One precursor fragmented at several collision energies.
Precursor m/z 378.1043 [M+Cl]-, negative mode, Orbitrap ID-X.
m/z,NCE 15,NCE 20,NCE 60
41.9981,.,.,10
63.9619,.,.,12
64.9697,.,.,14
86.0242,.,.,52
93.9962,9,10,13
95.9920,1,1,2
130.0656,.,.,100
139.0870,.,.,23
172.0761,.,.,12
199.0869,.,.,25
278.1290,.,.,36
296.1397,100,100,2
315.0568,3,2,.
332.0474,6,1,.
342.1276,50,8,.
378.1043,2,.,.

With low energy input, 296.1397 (C17H18N3O2-) is the prominent product ion; with high energy input, 130.0656 (C9H8N-) is.
FRAGMENTS: 342.1276 C18H20N3O2S-; 296.1397 C17H18N3O2-; 278.1290 C17H16N3O-; 199.0869 C12H11N2O-; 172.0761 C11H10NO-; 139.0870 C7H11N2O-; 130.0656 C9H8N-; 41.9981 CNO-
FORMULA: C18H21N3O2S
SMILES: c1(C)cccc2cc(C(=O)N3CSCC3C(=O)NCC3CC3)[nH]c12
